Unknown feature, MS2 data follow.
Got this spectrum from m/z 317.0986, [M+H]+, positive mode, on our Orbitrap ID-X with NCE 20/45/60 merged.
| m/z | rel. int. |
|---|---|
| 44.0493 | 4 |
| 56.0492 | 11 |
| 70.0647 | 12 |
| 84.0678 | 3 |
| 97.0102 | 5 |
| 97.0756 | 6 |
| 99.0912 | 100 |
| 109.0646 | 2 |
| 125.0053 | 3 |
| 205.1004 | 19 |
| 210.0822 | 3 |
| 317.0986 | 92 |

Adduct [M+H]+ -> M = 317.0986 - 1.0073 = 316.0913 Da
A 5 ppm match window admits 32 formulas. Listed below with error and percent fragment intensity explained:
C13H20N2O3S2 -0.7 ppm, 100%
C11H14F2N6OS -1.5 ppm, 100%
C10H18F2N2O5S +2.8 ppm, 97%
C13H18ClFN4S -3.6 ppm, 97%
Rather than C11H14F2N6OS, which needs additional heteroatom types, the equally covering C13H20N2O3S2 is selected (-0.7 ppm, RDBE 5).
Formulas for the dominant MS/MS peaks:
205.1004 C8H17N2O2S+, loss of C5H4OS
99.0912 C5H11N2+, loss of C8H10O3S2
97.0756 C5H9N2+, loss of C8H12O3S2
97.0102 C5H5S+, loss of C8H16N2O3S
70.0647 C4H8N+, loss of C9H13NO3S2
56.0492 C3H6N+, loss of C10H15NO3S2
44.0493 C2H6N+, loss of C11H15NO3S2
Best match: CCCS(=O)(=O)N1CCN(CC(=O)c2cccs2)CC1 [C13H20N2O3S2]
